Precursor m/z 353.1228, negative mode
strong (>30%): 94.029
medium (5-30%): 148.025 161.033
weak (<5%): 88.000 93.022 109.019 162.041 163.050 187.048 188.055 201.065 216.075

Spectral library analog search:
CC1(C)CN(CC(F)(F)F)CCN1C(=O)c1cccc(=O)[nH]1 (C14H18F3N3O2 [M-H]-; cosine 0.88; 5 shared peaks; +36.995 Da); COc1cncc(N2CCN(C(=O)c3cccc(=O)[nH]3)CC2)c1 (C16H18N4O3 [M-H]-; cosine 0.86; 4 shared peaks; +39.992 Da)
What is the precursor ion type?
[M-H]-
Which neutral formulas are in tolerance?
C16H17F3N4O2 (-0.8 ppm), C13H24ClFN4O2S (+2.3 ppm), C10H23Cl2F3N6 (-3.6 ppm), C12H19N8O3P (-4.8 ppm), C16H26ClF2O2P (-7.4 ppm); 86 CHNOPSFCl formulas within 10 ppm
What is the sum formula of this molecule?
C16H17F3N4O2
Elucidated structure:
Cn1cc(C(F)(F)F)nc1C1CCCN(C(=O)c2cccc(=O)[nH]2)C1
Instrument:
Bruker timsTOF Pro 2
Energy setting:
60 eV
Collision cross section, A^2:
178.5
